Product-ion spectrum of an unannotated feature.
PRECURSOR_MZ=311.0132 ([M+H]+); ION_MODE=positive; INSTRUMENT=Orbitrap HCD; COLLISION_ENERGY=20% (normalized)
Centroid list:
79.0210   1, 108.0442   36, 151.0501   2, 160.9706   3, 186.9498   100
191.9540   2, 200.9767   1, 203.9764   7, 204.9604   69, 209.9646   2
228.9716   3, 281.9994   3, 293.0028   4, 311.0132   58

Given [M+H]+, one obtains M = 311.0132 - 1.0073 = 310.0059 Da.
The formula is C11H11BrN4O2 (-2.0 ppm, RDBE 8).
So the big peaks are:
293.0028 C11H10BrN4O+, loss of water (H2O)
203.9764 C5H7BrN3O+, loss of C6H5NO
186.9498 C5H4BrN2O+, loss of C6H8N2O
108.0442 C6H6NO+, loss of C5H6BrN3O
For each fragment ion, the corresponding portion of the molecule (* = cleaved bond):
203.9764 *NC(=O)c1c(Br)cnn1C
186.9498 *C(=O)c1c(Br)cnn1C
108.0442 *N=Cc1ccc(C)o1
Solution: 4-bromo-1-methyl-N'-[(5-methyl-2-furyl)methylene]-1H-pyrazole-5-carbohydrazide (C11H11BrN4O2), SMILES Cc1ccc(C=NNC(=O)c2c(Br)cnn2C)o1.
